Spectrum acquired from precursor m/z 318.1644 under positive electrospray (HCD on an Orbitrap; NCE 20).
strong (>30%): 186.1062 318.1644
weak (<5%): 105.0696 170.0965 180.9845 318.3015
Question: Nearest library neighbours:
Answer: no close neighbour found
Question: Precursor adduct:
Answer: [M+H]+
Question: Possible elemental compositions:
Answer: C14H24FN3O2S (-0.6 ppm), C12H26F2NO4P (+1.2 ppm), C12H18F3N7 (-1.4 ppm), C17H23N3OS (+3.0 ppm); 16 CHNOPSFCl formulas within 5 ppm
Question: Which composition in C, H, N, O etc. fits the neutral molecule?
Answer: C17H23N3OS
Question: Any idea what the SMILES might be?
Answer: CCCCCCc1nnc(NC(=O)CCc2ccccc2)s1
